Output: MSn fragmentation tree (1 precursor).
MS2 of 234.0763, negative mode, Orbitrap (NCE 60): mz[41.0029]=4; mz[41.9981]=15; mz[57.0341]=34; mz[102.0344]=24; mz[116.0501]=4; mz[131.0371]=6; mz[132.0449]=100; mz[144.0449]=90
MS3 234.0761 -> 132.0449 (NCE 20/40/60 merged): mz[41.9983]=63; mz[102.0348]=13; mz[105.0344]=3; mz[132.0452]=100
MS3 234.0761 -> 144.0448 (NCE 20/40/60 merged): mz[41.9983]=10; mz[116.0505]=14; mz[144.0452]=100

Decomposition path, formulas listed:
C12H12NO4- -(C4H6O3)-> C8H6NO-
C12H12NO4- -(C3H6O3)-> C9H6NO-
- Adduct: [M-H]-
- what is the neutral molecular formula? C12H13NO4
- Give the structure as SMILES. CC(O)(CN1Cc2ccccc2C1=O)C(=O)O
